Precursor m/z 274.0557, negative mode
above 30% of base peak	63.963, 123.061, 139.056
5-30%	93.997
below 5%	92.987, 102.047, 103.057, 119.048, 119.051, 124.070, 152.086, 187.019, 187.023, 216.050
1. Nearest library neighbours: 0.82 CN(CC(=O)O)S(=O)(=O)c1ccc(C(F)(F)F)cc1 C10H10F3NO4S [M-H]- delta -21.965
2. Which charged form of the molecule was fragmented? [M-H]-
3. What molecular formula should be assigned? C11H14FNO4S
4. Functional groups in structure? carboxylic acid, sulfonamide, benzene ring, aryl fluoride
5. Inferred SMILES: O=C(O)CN(C)S(=O)(=O)c1cc(C)c(F)c(C)c1
6. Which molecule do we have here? 2-(N-methyl-4-fluoro-3,5-dimethylbenzenesulfonamido)acetic acid
7. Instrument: Bruker timsTOF Pro 2
8. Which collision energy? 60 eV
9. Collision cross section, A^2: 160.4
